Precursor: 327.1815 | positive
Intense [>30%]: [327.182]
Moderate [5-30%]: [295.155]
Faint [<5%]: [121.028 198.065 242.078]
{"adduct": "[M+H]+", "neutral_mass": "326.1743", "candidate_formulas": "C18H22N4O2 (-0.2 ppm), C14H27FO7 (+0.4 ppm), C18H30OS2 (+1.3 ppm), C15H26ClF3N2 (+1.7 ppm), C17H26O6 (+3.9 ppm); 17 CHNOPSFCl formulas within 5 ppm", "formula": "C18H22N4O2", "fragments": "295.155 C17H19N4O+; 198.065 C11H8N3O+", "smiles": "CC(C)c1nccc(N2CCN(C(=O)c3cccc(O)c3)CC2)n1", "instrument": "Orbitrap ID-X", "collision_energy": "NCE 20"}
